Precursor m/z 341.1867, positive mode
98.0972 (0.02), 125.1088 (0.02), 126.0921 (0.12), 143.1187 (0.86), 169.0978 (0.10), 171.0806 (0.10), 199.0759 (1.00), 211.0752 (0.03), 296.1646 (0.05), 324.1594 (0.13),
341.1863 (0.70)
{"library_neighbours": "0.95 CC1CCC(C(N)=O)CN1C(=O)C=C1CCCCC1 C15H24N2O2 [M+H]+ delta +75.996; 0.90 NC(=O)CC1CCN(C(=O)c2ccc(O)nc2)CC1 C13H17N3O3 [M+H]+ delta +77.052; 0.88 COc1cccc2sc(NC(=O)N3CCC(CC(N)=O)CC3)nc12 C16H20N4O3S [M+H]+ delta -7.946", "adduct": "[M+H]+", "candidate_formulas": "C20H24N2O3 (+2.1 ppm), C10H22F2N8O3 (+3.3 ppm), C20H24F4 (-5.9 ppm), C17H28N2O3S (-7.8 ppm); 41 CHNOPSFCl formulas within 10 ppm", "formula": "C20H24N2O3", "precursor_ion": "C20H25N2O3+", "fragments": "324.1594 C20H22NO3+; 199.0759 C13H11O2+; 171.0806 C12H11O+; 143.1187 C7H15N2O+; 126.0921 C7H12NO+", "rdbe": "10", "smiles": "CC1CCC(C(N)=O)CN1C(=O)Cc1coc2cc3c(cc12)CCC3", "name": "1-(2-{5H,6H,7H-indeno[5,6-b]furan-3-yl}acetyl)-6-methylpiperidine-3-carboxamide", "instrument": "Bruker timsTOF Pro 2", "collision_energy": "20 eV", "ccs": "185.5"}
